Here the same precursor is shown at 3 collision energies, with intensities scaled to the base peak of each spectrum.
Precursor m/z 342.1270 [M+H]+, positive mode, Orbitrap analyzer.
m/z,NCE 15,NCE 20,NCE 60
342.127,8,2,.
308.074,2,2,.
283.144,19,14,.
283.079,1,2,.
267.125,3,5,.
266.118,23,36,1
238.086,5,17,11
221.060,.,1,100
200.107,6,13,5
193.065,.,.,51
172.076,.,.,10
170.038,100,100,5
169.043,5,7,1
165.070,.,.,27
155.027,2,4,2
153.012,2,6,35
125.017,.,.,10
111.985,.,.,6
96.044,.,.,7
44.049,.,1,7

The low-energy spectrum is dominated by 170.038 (C6H8N3OS+), the high-energy spectrum by 221.060 (C15H9O2+).
FRAGMENTS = 283.144 C17H19N2O2+, 266.118 C17H16NO2+, 238.086 C15H12NO2+, 221.060 C15H9O2+, 200.107 C13H14NO+, 172.076 C11H10NO+, 170.038 C6H8N3OS+, 165.070 C13H9+
FORMULA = C18H19N3O2S
SMILES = CCOc1ccc2ccccc2c1C1NC(=S)NC(C)=C1C(N)=O
